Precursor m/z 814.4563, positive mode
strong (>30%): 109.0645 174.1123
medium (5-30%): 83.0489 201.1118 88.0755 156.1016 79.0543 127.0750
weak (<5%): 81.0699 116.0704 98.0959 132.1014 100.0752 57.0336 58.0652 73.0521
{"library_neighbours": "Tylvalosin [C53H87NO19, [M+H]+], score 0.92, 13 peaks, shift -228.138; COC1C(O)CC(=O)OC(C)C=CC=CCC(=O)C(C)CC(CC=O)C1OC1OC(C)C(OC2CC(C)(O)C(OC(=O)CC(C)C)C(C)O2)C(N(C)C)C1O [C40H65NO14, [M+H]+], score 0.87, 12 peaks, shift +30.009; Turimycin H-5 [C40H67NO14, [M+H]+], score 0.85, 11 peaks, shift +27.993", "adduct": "[M+H]+", "neutral_mass": "813.4511", "formula": "C41H67NO15", "class": "Organic oxygen compounds > Organooxygen compounds > Carbohydrates and carbohydrate conjugates", "np_class": "Polyketides; Macrolides; Erythromycins", "smiles": "CCC(=O)OC1CC(=O)OC(C)CC=CC=CC(O)C(C)CC(CC=O)C(OC2OC(C)C(OC3CC(C)(O)C(OC(=O)CC)C(C)O3)C(N(C)C)C2O)C1OC", "name": "Midecamycin", "instrument": "Orbitrap ID-X", "collision_energy": "stepped or merged NCE 20/30/60"}
